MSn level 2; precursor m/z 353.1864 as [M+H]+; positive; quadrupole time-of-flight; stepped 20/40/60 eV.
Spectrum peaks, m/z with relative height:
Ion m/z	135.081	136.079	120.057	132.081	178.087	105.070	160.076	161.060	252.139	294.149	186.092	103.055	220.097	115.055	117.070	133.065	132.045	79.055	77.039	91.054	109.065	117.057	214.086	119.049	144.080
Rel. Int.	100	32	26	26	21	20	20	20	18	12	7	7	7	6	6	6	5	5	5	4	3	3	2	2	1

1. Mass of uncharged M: 352.1787
2. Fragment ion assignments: 135.081 C9H11O+; 132.081 C9H10N+; 120.057 C8H8O+
3. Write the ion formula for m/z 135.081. C9H11O+
4. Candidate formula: C21H24N2O3
5. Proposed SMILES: COc1ccc(C(CC(=O)Nc2ccc3c(c2)CCC3)NC(C)=O)cc1
